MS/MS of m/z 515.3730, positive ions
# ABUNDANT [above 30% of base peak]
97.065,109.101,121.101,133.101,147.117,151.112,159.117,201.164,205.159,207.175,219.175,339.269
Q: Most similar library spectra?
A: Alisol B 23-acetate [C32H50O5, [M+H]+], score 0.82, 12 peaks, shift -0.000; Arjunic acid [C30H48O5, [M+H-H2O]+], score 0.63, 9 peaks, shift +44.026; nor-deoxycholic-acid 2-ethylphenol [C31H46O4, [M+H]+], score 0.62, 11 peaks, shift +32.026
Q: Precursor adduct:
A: [M+H-H2O]+
Q: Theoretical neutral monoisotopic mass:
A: 532.3764
Q: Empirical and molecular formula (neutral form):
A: C32H52O6
Q: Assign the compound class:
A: Triterpenoids
Q: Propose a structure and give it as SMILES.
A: CC(=O)OC(C(O)CC(C)C1=C2CC(O)C3C4(C)CCC(=O)C(C)(C)C4CCC3(C)C2(C)CC1)C(C)(C)O
Q: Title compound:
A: alisol A 24-acetate
Q: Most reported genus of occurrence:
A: Alisma
Q: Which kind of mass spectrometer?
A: Orbitrap ID-X
Q: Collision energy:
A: NCE 30%
